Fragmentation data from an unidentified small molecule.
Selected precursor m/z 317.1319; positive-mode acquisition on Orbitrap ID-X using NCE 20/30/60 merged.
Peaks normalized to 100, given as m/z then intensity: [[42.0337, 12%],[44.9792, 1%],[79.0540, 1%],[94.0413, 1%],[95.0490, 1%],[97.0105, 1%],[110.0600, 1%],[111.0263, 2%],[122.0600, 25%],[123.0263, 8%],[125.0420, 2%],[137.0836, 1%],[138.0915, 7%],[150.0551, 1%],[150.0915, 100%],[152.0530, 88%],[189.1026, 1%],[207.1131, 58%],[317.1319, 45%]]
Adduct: [M+H]+
Enter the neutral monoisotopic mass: 316.1245
Which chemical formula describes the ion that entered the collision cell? C17H21N2O2S+
Key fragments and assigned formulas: 207.1131 C11H15N2O2+; 152.0530 C8H10NS+; 150.0915 C9H12NO+
Deduce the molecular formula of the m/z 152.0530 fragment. C8H10NS+
Which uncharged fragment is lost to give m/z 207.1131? C6H6S
Suggest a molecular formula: C17H20N2O2S
RDB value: 9
Predicted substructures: amide; tertiary amine; benzene ring; thiophene
Propose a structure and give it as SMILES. CCOc1ccc(NC(=O)CN2CCc3sccc3C2)cc1
